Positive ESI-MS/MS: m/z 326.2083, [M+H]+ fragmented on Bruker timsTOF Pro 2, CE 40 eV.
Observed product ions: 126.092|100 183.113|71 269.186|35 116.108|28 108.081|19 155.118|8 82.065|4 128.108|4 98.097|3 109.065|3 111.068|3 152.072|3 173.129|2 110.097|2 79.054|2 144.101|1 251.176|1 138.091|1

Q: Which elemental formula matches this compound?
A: C16H27N3O4
Q: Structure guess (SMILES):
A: CC1(C)CN(C(=O)CNC2C(=O)NCC23CCOCC3)CCO1
